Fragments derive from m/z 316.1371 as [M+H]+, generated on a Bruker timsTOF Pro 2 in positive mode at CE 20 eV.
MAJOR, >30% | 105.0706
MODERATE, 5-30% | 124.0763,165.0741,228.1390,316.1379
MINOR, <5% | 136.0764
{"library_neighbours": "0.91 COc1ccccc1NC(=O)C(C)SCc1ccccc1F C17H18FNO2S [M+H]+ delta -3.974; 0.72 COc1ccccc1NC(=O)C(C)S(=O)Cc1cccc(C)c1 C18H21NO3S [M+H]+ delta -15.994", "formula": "C18H21NO2S", "fragments": "165.0741 C10H13S+; 124.0763 C7H10NO+; 105.0706 C8H9+", "smiles": "COc1ccccc1NC(=O)C(C)SCc1ccccc1C"}
